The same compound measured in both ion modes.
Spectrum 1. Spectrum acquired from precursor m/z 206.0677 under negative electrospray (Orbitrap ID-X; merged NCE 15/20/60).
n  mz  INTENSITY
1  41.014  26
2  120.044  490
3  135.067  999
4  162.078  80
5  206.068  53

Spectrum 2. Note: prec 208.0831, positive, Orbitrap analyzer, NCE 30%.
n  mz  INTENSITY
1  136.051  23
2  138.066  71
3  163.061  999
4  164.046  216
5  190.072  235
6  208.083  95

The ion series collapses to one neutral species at 207.0750 from 206.0677 as [M-H]-, 207.0758 from 208.0831 as [M+H]+.
Proposed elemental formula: C8H9N5O2
Fragmentation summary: from the [M+H]+ precursor, 190.072 C8H8N5O+
Elucidated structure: Cc1nn(C)c(-n2cncn2)c1C(=O)O
